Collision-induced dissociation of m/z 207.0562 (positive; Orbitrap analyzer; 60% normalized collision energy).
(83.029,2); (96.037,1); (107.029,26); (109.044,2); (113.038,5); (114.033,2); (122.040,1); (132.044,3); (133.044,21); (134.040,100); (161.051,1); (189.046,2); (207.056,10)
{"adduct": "[M+H]+", "candidate_formulas": "C10H7FN2O2 (-1.1 ppm), C5H8ClFN6 (+3.0 ppm), C11H11O2P (-3.6 ppm), C13H6N2O (+4.4 ppm), C12H11ClO (-4.5 ppm); 6 CHNOPSFCl formulas within 5 ppm", "formula": "C10H7FN2O2", "rdbe": "8", "smiles": "n1[nH]c(C(=O)O)cc1-c1ccccc1F"}
